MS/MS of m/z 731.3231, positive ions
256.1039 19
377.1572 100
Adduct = [2M+Na]+
Neutral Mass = 354.1667
Formula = C17H21F3N4O
Instrument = Bruker timsTOF Pro 2
Collision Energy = 40 eV
Ccs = 247.5
